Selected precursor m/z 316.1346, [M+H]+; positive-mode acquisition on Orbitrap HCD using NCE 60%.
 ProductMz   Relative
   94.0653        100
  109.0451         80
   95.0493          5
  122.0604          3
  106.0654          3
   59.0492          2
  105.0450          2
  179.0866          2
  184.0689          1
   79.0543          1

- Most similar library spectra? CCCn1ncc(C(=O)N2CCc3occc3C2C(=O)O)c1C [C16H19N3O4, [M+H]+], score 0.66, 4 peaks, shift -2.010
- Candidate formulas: C18H18FNO3 (+0.8 ppm), C15H23Cl2N3 (+1.3 ppm), C16H20F3NS (+1.5 ppm), C8H16F3N7O3 (+2.1 ppm); 22 CHNOPSFCl formulas within 5 ppm
- Which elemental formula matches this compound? C18H18FNO3
- Major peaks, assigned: 122.0604 C7H8NO+; 109.0451 C7H6F+; 95.0493 C6H7O+; 94.0653 C6H8N+
- Notes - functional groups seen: amide, benzene ring, aryl fluoride
- Which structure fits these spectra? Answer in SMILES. O=C(Cc1ccc(F)cc1)Nc1cccc(C2OCCCO2)c1
